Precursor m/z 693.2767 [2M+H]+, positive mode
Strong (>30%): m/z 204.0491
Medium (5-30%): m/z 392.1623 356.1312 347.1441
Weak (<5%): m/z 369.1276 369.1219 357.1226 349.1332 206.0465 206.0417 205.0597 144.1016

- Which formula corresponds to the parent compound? C18H22N2O3S
- Candidate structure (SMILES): O=C(c1c(-n2cccc2)sc(C)c1C)N1CCC(C(=O)OC)CC1
- Instrument: Bruker timsTOF Pro 2
- CE: 40 eV
- CCS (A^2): 258.3
